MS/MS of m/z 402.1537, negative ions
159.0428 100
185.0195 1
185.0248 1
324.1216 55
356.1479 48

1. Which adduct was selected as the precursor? [M+HCOO]-
2. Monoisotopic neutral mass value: 357.1552
3. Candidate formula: C18H22F3NO3
4. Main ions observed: 356.1479 C18H21F3NO3-, 324.1216 C17H17F3NO2-, 159.0428 C8H6F3-
5. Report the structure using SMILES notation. COC(=O)C1(CNC(=O)Cc2ccc(C(F)(F)F)cc2)CCCCC1
6. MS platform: Bruker timsTOF Pro 2
7. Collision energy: stepped 20/40/60 eV
8. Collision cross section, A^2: 190.6
